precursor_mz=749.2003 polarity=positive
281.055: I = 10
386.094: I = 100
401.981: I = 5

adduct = [2M+Na]+
formula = C17H18FN3O3S
rdbe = 10
instrument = Bruker timsTOF Pro 2
collision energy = stepped 20/40/60 eV
ccs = 245.0
